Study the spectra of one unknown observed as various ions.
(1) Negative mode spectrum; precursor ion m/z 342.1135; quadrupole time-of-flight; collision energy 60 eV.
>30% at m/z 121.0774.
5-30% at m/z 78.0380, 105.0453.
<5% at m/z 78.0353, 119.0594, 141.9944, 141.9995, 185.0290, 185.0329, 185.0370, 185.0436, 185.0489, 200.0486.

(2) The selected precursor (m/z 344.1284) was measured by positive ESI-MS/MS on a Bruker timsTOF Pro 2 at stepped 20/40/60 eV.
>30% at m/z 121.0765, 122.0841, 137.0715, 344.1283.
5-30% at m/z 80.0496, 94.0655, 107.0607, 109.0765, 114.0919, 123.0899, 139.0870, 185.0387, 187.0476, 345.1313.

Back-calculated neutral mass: 343.1208 from 342.1135 as [M-H]-; 343.1211 from 344.1284 as [M+H]+.
{"formula": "C14H21N3O5S", "fragments": "from the [M-H]- precursor, 121.0774 C7H9N2-, 105.0453 C6H5N2-, 78.0380 C2H8NS-", "smiles": "N1(S(=O)(=O)c2ccc(N(C)C)nc2)CCCC1(COC)C(=O)O", "name": "1-{[6-(dimethylamino)pyridin-3-yl]sulfonyl}-2-(methoxymethyl)pyrrolidine-2-carboxylic acid"}
